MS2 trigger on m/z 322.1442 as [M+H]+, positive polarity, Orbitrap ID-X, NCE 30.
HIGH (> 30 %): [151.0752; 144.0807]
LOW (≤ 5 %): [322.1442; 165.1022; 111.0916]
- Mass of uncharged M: 321.1365
- Ion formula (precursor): C20H20NO3+
- Fragmentation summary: 151.0752 C9H11O2+; 144.0807 C10H10N+
- What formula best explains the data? C20H19NO3
- Inferred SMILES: COc1ccc(CC(=O)Nc2cccc3ccccc23)cc1OC
